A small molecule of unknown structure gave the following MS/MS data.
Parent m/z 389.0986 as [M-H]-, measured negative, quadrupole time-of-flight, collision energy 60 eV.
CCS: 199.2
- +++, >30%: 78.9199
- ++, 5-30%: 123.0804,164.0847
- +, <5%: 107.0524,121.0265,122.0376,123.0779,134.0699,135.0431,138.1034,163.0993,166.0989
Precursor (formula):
C18H22BrN4O-
Propose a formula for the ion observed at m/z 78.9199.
Br-
From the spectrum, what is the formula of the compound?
C18H23BrN4O
Notes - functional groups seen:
urea, benzene ring, pyrazole, aryl bromide
Elucidated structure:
CCCc1cc(NC(=O)N2CC(Cc3ccccc3Br)C2)n(C)n1
